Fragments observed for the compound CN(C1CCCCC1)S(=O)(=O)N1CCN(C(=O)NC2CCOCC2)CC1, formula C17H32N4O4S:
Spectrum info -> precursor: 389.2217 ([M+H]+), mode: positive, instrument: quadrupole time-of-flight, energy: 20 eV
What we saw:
mz	Intensity
87.0920	11.6
114.1280	6.6
149.0384	3.4
180.0808	5.8
262.1593	100.0
264.1572	6.9
389.2220	10.7
